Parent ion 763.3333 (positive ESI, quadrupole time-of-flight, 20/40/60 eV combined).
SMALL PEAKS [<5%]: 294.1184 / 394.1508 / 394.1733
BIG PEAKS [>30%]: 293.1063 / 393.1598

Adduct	[2M+Na]+
Formula	C18H24F2N2O4
Smiles	CN(CC(=O)N1CCOC(c2ccc(F)c(F)c2)C1)C(=O)OC(C)(C)C
